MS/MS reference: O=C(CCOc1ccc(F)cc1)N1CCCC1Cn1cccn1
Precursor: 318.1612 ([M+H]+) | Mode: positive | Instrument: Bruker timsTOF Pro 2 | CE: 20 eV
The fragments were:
| m/z | rel. int. | ion |
|---|---|---|
| 138.0918 | 6 | C8H12NO+ |
| 152.1189 | 5 |  |
| 206.1291 | 3 | C11H16N3O+ |
| 250.1246 | 100 | C14H17FNO2+ |
| 318.1617 | 28 | C17H21FN3O2+ |
